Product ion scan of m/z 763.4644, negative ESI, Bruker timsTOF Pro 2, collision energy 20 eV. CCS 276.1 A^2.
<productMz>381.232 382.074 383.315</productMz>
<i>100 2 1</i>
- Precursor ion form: [2M-H]-
- Formula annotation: C22H30N4O2
- Molecular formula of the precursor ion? C44H59N8O4-
